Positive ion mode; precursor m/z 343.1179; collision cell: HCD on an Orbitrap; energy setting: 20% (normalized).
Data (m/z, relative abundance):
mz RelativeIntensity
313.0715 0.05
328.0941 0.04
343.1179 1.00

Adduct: [M+H]+
Candidate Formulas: C10H20F2N6OS2 (-0.5 ppm), C15H15ClN8 (-0.6 ppm), C19H18O6 (+0.8 ppm), C11H22N2O8S (+2.7 ppm), C14H19ClF4N2O (-4.6 ppm); 40 CHNOPSFCl formulas within 5 ppm
Formula: C19H18O6
Class: Phenylpropanoids and polyketides > Flavonoids > O-methylated flavonoids
Np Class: Shikimates and Phenylpropanoids; Flavonoids
Smiles: COc1ccc(-c2cc(=O)c3c(OC)cc(OC)c(OC)c3o2)cc1
Name: 6-Demethoxytangeretin
Main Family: Rutaceae
